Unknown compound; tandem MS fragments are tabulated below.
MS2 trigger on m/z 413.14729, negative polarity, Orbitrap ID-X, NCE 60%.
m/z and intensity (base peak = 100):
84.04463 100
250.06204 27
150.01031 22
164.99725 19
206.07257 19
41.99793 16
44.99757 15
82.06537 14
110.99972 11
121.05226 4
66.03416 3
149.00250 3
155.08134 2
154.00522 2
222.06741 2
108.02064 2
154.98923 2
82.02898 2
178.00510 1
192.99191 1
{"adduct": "[M+HCOO]-", "formula": "C18H25ClN2O4", "smiles": "COC(=O)CCCNC(=O)C(CC(C)C)NC(=O)c1ccc(Cl)cc1"}
